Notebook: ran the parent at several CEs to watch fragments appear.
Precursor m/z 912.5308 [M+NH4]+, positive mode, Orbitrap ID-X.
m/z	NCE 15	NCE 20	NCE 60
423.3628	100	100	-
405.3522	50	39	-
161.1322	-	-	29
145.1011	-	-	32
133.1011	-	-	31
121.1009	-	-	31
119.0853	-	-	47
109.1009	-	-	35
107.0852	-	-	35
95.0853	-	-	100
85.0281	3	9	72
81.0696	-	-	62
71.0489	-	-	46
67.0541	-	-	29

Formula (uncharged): C47H74O16. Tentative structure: CC1OC(OC2C(O)C(C(=O)O)OC(OC3CCC4(C)C(CCC5(C)C4C=CC4=C6CC(C)(C)CC(O)C6(C)CCC45C)C3(C)C)C2OC2OCC(O)C(O)C2O)C(O)C(O)C1O. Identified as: challenge-149.
